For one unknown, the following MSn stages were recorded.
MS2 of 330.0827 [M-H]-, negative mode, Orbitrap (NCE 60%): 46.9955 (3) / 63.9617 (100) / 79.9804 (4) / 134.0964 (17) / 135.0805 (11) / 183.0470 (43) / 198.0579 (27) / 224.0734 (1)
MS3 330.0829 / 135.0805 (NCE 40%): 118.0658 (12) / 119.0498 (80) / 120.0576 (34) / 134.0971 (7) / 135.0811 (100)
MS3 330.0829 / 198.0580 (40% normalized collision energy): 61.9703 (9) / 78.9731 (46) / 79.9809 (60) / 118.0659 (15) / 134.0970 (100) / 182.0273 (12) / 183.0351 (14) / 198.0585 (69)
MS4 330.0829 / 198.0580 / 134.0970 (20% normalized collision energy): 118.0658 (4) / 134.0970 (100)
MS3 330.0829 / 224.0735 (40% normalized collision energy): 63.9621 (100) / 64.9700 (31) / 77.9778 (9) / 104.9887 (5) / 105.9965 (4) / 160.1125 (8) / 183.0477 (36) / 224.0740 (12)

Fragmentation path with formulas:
C14H20NO4S2-, minus C5H8O2S gives C9H12NO2S-
C14H20NO4S2-, minus C3H6O2S gives C11H14NO2S-
1. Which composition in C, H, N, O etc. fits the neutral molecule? C14H21NO4S2
2. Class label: Amino acids, peptides, and analogues
3. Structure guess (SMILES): CSCCC(NS(=O)(=O)c1ccc(C(C)C)cc1)C(=O)O
